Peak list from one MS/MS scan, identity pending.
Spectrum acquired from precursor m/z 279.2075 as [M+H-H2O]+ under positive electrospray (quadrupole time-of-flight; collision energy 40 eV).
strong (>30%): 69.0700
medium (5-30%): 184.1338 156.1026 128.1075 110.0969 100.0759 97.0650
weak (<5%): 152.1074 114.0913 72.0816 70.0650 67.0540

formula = C16H28N2O3
rdbe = 4
groups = amide; alcohol
smiles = CN(CC(O)CNC(=O)C1(C)CCC1)C(=O)C1(C)CCC1
